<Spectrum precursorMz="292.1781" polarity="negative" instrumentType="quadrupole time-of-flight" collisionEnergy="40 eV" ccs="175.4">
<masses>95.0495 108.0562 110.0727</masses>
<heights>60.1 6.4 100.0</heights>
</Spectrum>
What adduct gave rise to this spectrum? [M-H]-. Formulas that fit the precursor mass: C14H23N5O2 (+0.7 ppm), C12H28N3O3P (-5.0 ppm), C13H27NO6 (+5.2 ppm), C13H28ClN3O2 (-5.6 ppm), C14H28FNO2S (+9.9 ppm); 9 CHNOPSFCl formulas within 10 ppm. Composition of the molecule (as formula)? C14H23N5O2. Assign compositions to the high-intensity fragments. 110.0727 C5H8N3-; 108.0562 C5H6N3-; 95.0495 C6H7O-. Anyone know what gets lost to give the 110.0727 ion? C9H14N2O2. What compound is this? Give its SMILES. c1c(C)nn(C)c1NC(=O)NCCN1CCCCCC1=O.
